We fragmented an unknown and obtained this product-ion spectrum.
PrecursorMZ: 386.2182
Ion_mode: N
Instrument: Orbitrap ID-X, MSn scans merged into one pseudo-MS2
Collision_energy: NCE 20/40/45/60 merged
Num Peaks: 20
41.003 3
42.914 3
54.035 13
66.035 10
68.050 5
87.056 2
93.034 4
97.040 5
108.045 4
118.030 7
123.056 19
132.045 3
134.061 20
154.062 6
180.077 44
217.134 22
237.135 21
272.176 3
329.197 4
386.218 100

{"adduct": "[M-H]-", "formula": "C20H29N5O3", "name": "urapidil", "smiles": "COc1ccccc1N1CCN(CCCNc2cc(=O)n(C)c(=O)n2C)CC1"}
